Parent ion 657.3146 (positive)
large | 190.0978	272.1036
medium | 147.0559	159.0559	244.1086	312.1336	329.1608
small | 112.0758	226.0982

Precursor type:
[2M+H]+
Which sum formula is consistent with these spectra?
C17H20N4O3
Write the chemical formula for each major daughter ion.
329.1608 C17H21N4O3+, 312.1336 C17H18N3O3+, 272.1036 C14H14N3O3+, 244.1086 C13H14N3O2+, 190.0978 C10H12N3O+, 159.0559 C9H7N2O+, 147.0559 C8H7N2O+
double_bond_equivalents:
10
Structural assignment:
c1(CN(C)C(=O)C2CC(=O)N(CC)C2)nc2ccccc2c(=O)[nH]1
Name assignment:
1-ethyl-N-methyl-5-oxo-N-[(4-oxo-3,4-dihydroquinazolin-2-yl)methyl]pyrrolidine-3-carboxamide
MS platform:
Bruker timsTOF Pro 2
CE:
60 eV
CCS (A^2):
237.1
